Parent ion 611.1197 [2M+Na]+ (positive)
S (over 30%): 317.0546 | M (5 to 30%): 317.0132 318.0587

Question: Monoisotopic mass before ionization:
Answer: 294.0650
Question: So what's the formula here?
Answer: C11H13F3N2O2S
Question: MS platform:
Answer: Bruker timsTOF Pro 2
Question: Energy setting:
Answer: 60 eV
Question: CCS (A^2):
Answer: 225.2
